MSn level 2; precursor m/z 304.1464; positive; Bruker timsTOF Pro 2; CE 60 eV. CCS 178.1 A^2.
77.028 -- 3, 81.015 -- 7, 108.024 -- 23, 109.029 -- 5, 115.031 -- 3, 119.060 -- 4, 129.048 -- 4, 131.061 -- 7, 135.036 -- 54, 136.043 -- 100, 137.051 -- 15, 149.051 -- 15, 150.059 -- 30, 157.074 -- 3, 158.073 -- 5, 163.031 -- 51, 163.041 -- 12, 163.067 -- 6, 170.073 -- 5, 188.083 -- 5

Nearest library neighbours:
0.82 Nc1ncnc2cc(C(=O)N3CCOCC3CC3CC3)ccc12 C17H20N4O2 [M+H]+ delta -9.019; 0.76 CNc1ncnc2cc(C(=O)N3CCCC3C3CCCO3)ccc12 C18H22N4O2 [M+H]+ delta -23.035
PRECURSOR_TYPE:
[M+H]+
Formulas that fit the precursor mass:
C9H18FN9S (+0.4 ppm), C16H18FN3O2 (+2.7 ppm), C16H21N3OS (-4.7 ppm), C11H24F2NO4P (-6.5 ppm), C9H23F2N5S2 (+9.3 ppm); 27 CHNOPSFCl formulas within 10 ppm
Elemental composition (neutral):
C16H18FN3O2
Which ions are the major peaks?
163.031 C8H4FN2O+, 137.051 C7H6FN2+, 136.043 C7H5FN2+, 135.036 C7H4FN2+, 119.060 C7H7N2+
Elucidated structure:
CC1(C2CC2)COCCN1C(=O)c1ccc2[nH]cnc2c1F
